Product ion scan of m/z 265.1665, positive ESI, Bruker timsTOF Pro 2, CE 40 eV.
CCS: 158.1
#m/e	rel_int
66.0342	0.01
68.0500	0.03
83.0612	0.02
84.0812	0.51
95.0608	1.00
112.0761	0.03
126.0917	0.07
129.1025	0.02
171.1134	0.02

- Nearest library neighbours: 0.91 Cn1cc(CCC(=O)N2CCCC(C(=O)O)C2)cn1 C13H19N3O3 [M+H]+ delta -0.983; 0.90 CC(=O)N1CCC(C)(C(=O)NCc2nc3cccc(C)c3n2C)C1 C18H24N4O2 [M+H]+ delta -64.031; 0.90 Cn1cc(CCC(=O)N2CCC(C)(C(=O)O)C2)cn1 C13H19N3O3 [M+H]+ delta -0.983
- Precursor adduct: [M+H]+
- Formula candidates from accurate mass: C10H21FN4O3 (-2.1 ppm), C13H20N4O2 (+2.3 ppm), C11H25N2O3P (-4.0 ppm), C12H25ClN2O2 (-4.7 ppm); 7 CHNOPSFCl formulas within 10 ppm
- Which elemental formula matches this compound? C13H20N4O2
- Peak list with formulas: 126.0917 C7H12NO+, 95.0608 C5H7N2+, 84.0812 C5H10N+
- SMILES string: CC(=O)N1CCC(C)(C(=O)NCc2c[nH]nc2C)C1
